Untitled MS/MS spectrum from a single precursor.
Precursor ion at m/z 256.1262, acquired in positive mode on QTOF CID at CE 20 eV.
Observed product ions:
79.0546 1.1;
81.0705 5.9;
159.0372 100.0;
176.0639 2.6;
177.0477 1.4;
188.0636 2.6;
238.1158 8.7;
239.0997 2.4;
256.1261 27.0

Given [M+H-NH3]+, one obtains M = 256.1262 + 16.0193 = 272.1455 Da.
The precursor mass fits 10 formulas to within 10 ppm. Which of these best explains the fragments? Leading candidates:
C14H22ClFN2 -0.3 ppm, 92%
C12H18F2N4O +2.2 ppm, 99%
C10H23F2N2O2P -3.9 ppm, 17%
C15H17FN4 +6.4 ppm, 92%
C7H21FN6O2S +8.8 ppm, 19%
Evidence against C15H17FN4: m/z 238.1158 is matched only by C12H14F2N3+ from C12H18F2N4O.
On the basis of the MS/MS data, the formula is C12H18F2N4O (+2.2 ppm; 5 rings and double bonds).
Fragment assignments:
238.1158 C12H14F2N3+, loss of water (H2O)
159.0372 C6H5F2N2O+, loss of C6H11N
81.0705 C6H9+, loss of C6H7F2N3O
Rough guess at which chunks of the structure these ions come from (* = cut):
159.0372 *C(=O)c1cc(C(F)F)n(C)n1
81.0705 *CC(*)(C)C1CC1
This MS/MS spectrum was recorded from Cn1nc(C(=O)NC(C)(CN)C2CC2)cc1C(F)F, which has the formula C12H18F2N4O.
